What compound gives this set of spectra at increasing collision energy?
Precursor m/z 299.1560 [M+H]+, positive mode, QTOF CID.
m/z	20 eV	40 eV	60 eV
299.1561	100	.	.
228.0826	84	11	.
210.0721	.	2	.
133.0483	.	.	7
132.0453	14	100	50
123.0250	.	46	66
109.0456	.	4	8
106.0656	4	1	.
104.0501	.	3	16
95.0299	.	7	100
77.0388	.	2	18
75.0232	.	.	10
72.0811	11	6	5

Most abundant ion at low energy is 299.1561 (C18H20FN2O+); at high energy it is 95.0299 (C6H4F+).
1. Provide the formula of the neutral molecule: C18H19FN2O
2. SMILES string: O=C(Nc1ccccc1CN1CCCC1)c1cccc(F)c1
